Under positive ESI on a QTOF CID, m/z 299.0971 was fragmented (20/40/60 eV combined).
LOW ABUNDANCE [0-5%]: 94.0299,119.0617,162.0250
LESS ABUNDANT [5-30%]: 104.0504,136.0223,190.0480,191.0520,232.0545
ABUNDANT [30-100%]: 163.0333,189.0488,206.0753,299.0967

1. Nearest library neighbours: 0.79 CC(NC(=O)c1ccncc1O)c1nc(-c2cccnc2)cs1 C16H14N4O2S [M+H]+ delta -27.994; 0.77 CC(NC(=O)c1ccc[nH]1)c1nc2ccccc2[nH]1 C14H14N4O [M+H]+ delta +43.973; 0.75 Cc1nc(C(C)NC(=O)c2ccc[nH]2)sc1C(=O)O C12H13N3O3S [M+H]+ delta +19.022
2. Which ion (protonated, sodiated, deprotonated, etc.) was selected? [M+H]+
3. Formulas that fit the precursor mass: C12H12F6N2 (-2.2 ppm), C15H14N4OS (+3.3 ppm), C16H15N2O2P (+9.1 ppm); 47 CHNOPSFCl formulas within 10 ppm
4. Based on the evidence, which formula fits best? C15H14N4OS
5. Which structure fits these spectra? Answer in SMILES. CC(NC(=O)c1ccc[nH]1)c1nc(-c2cccnc2)cs1
